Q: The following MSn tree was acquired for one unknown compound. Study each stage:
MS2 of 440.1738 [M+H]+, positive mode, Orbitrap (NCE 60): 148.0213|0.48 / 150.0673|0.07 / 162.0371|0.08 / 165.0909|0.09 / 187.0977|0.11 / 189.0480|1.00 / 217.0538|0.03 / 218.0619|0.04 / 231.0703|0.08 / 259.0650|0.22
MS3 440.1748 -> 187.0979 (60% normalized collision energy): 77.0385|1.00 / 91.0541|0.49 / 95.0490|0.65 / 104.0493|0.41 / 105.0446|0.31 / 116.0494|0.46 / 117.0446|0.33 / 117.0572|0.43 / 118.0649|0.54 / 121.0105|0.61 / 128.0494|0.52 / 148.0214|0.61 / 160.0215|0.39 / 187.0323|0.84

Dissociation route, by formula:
C22H26N5O3S+ -(C12H15NO3S)-> C10H11N4+
1. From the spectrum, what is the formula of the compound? C22H25N5O3S
2. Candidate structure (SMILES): COc1ccc(CCNC(=O)CSc2nnc3n2CCN3c2ccccc2)cc1OC
